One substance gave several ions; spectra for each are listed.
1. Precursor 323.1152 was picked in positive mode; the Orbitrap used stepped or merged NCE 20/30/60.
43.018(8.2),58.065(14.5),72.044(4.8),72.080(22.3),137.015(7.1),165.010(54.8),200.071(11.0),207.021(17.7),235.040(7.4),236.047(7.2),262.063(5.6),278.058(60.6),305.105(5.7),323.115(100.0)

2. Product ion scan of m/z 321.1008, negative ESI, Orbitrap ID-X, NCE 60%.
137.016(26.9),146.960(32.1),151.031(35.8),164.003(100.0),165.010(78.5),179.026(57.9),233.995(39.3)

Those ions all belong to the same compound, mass 322.1079 from 323.1152 as [M+H]+; 322.1081 from 321.1008 as [M-H]-.
Q: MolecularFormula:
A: C16H19ClN2O3
Q: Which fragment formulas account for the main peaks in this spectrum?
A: from the [M+H]+ precursor, 278.058 C14H13ClNO3+; 207.021 C11H8ClO2+; 165.010 C9H6ClO+; 72.080 C4H10N+; 58.065 C3H8N+
Q: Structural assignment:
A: CC(=O)C1=C(O)C(=O)N(CCN(C)C)C1c1ccc(Cl)cc1
Q: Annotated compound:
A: 4-Acetyl-5-(4-chloro-phenyl)-1-(2-dimethylamino-ethyl)-3-hydroxy-1,5-dihydro-pyrrol-2-one
